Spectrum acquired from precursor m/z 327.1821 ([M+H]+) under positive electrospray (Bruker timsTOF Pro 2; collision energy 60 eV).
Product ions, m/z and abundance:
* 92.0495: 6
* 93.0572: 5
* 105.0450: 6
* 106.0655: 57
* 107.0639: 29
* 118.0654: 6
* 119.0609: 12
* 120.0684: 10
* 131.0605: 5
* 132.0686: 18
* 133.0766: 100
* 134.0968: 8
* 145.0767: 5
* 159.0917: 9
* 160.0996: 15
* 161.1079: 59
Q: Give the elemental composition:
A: C18H22N4O2
Q: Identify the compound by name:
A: 4-methoxy-3-({[6-(pyrrolidin-1-yl)pyridin-3-yl]methyl}amino)benzamide
Q: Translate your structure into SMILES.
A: C(N)(=O)c1ccc(OC)c(NCc2ccc(N3CCCC3)nc2)c1
